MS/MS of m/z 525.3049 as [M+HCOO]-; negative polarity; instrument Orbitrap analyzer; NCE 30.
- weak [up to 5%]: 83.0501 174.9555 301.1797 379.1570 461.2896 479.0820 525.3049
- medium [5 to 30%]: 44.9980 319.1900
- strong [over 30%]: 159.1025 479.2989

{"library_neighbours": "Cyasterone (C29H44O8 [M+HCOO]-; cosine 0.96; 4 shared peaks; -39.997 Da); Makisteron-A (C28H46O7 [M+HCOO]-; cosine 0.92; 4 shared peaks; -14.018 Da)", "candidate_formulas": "C31H44O2S (+1.0 ppm), C24H36N10O (-1.4 ppm), C26H39F3N4O (-1.9 ppm), C23H48N2O4S2 (+2.4 ppm), C27H44O7 (-4.2 ppm); 38 CHNOPSFCl formulas within 5 ppm", "formula": "C27H44O7", "precursor_ion": "C28H45O9-", "fragments": "479.2989 C27H43O7-; 461.2896 C27H41O6-; 319.1900 C19H27O4-; 159.1025 C8H15O3-", "neutral_losses": "CH2O2 (formic acid from the adduct) to 479.2989", "rdbe": "6", "class": "Bile acids, alcohols and derivatives", "smiles": "CC(C)(O)CCC(O)C(C)(O)C1CCC2(O)C3=CC(=O)C4CC(O)C(O)CC4(C)C3CCC12C", "name": "20-HYDROXYECDYSONE"}
